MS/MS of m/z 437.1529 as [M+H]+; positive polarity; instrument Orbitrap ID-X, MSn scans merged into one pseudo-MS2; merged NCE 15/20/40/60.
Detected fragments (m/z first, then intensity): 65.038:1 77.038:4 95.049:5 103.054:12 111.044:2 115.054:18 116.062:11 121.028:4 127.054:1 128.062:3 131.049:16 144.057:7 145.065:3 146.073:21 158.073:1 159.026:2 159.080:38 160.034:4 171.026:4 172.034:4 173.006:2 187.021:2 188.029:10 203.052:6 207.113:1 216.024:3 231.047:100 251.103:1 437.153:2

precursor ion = C24H25N2O4S+
diagnostic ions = 77.038 = phenyl
formula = C24H24N2O4S
smiles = COc1ccc(-c2cc(C(=O)N3CCN(C(=O)c4cccc(O)c4)CC3)sc2C)cc1
